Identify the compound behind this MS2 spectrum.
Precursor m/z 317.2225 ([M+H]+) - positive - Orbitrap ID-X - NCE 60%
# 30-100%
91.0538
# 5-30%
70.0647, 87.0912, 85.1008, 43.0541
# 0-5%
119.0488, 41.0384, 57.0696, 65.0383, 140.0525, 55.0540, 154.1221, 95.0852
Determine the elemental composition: C19H28N2O2. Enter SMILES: CC(C)CC(C)C(=O)NC1CCN(C(=O)C2C=CC=CC=C2)C1.
